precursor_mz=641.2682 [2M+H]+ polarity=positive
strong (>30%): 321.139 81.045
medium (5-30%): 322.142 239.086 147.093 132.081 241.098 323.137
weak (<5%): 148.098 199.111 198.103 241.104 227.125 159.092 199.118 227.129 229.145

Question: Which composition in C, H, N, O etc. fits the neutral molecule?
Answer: C15H20N4O2S
Question: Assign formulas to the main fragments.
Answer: 198.103 C12H12N3+; 147.093 C9H11N2+; 132.081 C9H10N+; 81.045 C4H5N2+
Question: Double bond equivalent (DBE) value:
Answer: 8
Question: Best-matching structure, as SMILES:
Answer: CCS(=O)(=O)N1CCc2c(cccc2NCc2ncc[nH]2)C1
Question: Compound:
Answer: 2-(ethanesulfonyl)-N-[(1H-imidazol-2-yl)methyl]-1,2,3,4-tetrahydroisoquinolin-5-amine
Question: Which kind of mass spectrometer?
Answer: Bruker timsTOF Pro 2
Question: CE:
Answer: 60 eV
Question: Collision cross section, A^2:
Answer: 231.5
